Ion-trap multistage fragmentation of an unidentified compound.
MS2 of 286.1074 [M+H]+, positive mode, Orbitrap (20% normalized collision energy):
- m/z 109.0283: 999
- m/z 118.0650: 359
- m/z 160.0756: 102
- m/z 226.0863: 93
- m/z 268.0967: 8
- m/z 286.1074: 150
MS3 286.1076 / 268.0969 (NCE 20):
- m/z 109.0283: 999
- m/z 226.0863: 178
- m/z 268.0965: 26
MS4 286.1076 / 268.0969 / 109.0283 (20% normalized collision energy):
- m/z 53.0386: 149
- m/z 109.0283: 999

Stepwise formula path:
C16H16NO4+, minus H2O gives C16H14NO3+, minus C10H9NO gives C6H5O2+
Q: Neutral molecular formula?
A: C16H15NO4
Q: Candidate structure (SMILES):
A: Cc1ccc(C(=O)N2CC(CC(=O)O)c3ccccc32)o1
